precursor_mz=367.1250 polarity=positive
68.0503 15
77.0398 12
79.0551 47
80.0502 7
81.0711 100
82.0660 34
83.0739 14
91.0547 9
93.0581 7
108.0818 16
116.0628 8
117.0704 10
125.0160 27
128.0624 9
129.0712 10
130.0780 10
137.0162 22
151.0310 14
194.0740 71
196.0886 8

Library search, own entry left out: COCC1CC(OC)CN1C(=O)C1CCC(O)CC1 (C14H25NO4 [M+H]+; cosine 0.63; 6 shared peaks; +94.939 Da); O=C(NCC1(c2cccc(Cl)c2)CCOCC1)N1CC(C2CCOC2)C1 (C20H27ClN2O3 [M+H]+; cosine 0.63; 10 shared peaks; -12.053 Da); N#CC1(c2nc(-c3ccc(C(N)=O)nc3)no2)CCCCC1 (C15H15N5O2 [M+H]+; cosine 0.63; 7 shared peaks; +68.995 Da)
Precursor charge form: [M+H]+
Elemental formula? C18H23ClN2O2S
What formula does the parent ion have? C18H24ClN2O2S+
Key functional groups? nitrile, sulfonamide, benzene ring, piperidine, aryl chloride
Tentative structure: N#CC1(CS(=O)(=O)N2CCC(c3ccc(Cl)cc3)CC2)CCCC1
Best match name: 1-({[4-(4-chlorophenyl)piperidin-1-yl]sulfonyl}methyl)cyclopentane-1-carbonitrile
Which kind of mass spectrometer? Bruker timsTOF Pro 2
Energy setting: 60 eV
Collision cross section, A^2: 202.9
